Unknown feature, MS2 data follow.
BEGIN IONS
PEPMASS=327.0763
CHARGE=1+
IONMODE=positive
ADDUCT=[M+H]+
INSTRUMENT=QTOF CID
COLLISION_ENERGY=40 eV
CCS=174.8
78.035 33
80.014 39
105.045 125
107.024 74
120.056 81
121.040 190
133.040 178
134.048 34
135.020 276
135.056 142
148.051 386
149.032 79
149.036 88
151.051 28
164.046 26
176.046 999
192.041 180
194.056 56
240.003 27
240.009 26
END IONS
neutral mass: 326.0685
precursor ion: C12H15N4O5S+
fragments: 176.046 C8H6N3O2+; 148.051 C7H6N3O+; 120.056 C6H6N3+
formula: C12H14N4O5S
groups: alcohol; sulfonamide; pyridine; pyrimidine
smiles: Cn1c(=O)[nH]c(=O)c2cc(S(=O)(=O)N3CC(C)(O)C3)cnc21
